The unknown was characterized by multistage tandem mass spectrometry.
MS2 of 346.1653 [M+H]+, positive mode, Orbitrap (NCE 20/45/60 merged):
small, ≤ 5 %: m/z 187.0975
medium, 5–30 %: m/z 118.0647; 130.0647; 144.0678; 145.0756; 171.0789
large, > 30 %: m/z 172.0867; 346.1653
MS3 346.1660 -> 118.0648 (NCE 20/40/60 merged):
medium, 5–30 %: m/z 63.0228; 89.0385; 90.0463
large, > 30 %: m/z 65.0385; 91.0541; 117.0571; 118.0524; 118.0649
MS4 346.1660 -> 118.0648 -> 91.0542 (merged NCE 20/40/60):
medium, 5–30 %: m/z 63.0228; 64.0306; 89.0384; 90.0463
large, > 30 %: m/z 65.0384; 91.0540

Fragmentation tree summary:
C20H20N5O+ -(C12H12N4O)-> C8H8N+ -(CHN)-> C7H7+
- Proposed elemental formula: C20H19N5O
- Proposed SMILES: c1cccc2ccn(CC(=O)NCc3ccc(-c4ccnn4C)nc3)c12
